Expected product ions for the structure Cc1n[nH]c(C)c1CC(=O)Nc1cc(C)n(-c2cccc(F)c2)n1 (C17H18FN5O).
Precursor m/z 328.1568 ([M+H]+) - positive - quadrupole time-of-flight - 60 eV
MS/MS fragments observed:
+++ [>30%]: [109.0765]
++ [5-30%]: [68.0503 95.0299 135.0482 136.0561 148.0563 150.0593 151.0667 192.0936]
+ [<5%]: [103.0548 110.0406 122.0403 124.0563 128.0502 137.0717 145.0765 150.0716 160.0437 175.0667 177.0701]
